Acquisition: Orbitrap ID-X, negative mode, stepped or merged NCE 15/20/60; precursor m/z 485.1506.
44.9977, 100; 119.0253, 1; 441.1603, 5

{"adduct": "[M+HCOO]-", "formula": "C22H24N4O4S", "precursor_ion": "C23H25N4O6S-", "smiles": "O=C1CCCCN1C1CCN(S(=O)(=O)c2cnc3onc(-c4ccccc4)c3c2)CC1"}
